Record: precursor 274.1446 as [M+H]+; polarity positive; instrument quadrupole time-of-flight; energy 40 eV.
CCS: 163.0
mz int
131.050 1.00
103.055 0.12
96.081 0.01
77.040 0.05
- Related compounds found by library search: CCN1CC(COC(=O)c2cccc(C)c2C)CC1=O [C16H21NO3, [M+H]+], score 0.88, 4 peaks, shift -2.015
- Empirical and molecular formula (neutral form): C16H19NO3
- Which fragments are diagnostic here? 77.040 = phenyl
- Sum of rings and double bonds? 8
- Which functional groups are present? carboxylic acid, tertiary amine, benzene ring, pyrrolidine, furan
- Give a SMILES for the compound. CC1CN(Cc2coc3ccccc23)CC1(C)C(=O)O
